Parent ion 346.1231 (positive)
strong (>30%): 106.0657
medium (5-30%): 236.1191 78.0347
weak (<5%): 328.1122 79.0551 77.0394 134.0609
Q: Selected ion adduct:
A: [M+H]+
Q: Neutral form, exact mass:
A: 345.1147
Q: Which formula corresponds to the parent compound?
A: C17H19N3O3S
Q: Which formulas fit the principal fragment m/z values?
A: 236.1191 C15H14N3+, 106.0657 C7H8N+, 78.0347 C5H4N+
Q: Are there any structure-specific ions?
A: 77.0394 = phenyl
Q: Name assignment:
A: N-[3-(1,1-dioxo-1lambda6,2-thiazolidin-2-yl)phenyl]-3-ethylpyridine-2-carboxamide
Q: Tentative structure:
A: CCc1cccnc1C(=O)Nc1cccc(N2CCCS2(=O)=O)c1
Q: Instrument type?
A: Bruker timsTOF Pro 2
Q: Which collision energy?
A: 40 eV
